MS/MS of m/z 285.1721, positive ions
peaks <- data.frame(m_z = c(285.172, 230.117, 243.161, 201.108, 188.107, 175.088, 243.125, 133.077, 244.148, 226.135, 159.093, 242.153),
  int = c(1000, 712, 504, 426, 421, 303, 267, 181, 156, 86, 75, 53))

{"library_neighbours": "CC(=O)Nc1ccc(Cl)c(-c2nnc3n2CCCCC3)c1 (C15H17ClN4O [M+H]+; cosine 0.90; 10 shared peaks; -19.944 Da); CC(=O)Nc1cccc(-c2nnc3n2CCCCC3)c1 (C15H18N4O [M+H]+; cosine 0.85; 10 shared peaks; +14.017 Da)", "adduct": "[M+H]+", "neutral_mass": "284.1637", "formula": "C16H20N4O", "groups": "amide; benzene ring", "smiles": "c1c(-c2nnc3n2CCCCC3)ccc(C)c1NC(C)=O", "name": "N-(2-methyl-5-{5H,6H,7H,8H,9H-[1,2,4]triazolo[4,3-a]azepin-3-yl}phenyl)acetamide", "instrument": "Bruker timsTOF Pro 2", "collision_energy": "40 eV"}
